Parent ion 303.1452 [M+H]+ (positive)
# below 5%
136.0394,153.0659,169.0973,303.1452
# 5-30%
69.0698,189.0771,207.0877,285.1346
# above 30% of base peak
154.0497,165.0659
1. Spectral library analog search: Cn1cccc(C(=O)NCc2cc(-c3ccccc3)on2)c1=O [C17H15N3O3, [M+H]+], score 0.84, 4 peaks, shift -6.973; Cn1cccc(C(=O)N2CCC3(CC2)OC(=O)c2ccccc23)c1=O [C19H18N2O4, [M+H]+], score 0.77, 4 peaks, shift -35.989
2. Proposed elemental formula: C15H18N4O3
3. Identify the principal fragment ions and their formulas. 285.1346 C15H17N4O2+; 207.0877 C9H11N4O2+; 189.0771 C9H9N4O+; 165.0659 C8H9N2O2+; 69.0698 C5H9+
4. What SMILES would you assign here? O=C(NCc1noc(C2CCCC2)n1)c1coc(C2CC2)n1
5. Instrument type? Orbitrap ID-X
6. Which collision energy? NCE 30
